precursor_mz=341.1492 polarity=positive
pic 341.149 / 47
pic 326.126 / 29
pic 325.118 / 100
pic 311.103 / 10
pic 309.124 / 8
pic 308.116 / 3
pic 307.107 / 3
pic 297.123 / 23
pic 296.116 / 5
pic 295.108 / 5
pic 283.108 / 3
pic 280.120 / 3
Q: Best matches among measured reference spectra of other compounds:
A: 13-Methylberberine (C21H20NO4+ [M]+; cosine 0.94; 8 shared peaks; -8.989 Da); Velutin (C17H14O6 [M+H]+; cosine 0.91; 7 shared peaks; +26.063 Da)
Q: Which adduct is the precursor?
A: [M+H]+
Q: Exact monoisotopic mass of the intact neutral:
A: 340.1423
Q: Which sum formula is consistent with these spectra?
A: C19H20N2O4
Q: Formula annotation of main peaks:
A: 326.126 C18H18N2O4+; 325.118 C18H17N2O4+; 311.103 C17H15N2O4+; 309.124 C18H17N2O3+; 297.123 C17H17N2O3+; 296.116 C17H16N2O3+; 295.108 C17H15N2O3+; 283.108 C16H15N2O3+
Q: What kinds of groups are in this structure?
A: methoxy, aniline nitrogen, benzene ring, pyridine
Q: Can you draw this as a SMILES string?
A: COc1cc(N)c(-c2ccc3cc(OC)c(OC)cc3n2)cc1OC
Q: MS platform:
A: Orbitrap ID-X
Q: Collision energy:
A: NCE 45%
